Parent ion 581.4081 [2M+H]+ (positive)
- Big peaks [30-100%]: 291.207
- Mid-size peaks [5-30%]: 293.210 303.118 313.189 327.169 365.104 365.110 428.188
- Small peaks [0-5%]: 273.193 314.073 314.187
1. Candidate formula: C17H26N2O2
2. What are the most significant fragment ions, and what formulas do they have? 291.207 C17H27N2O2+
3. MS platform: Bruker timsTOF Pro 2
4. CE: 20 eV
5. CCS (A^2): 242.1
